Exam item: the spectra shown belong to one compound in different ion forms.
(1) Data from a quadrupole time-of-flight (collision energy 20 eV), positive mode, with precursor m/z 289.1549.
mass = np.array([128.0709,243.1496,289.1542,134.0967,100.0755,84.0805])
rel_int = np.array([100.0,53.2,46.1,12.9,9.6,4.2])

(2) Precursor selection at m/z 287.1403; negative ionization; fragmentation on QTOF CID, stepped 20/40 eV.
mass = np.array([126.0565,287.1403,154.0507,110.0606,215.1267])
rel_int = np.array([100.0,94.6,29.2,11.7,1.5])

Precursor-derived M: 288.1476 from 289.1549 as [M+H]+, 288.1476 from 287.1403 as [M-H]-.
Formula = C16H20N2O3
Fragments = from the [M-H]- precursor, 154.0507 C7H8NO3-, 126.0565 C6H8NO2-, 110.0606 C6H8NO-
Smiles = O=C(O)C1CCCN1CC(=O)N1CCc2ccccc2C1
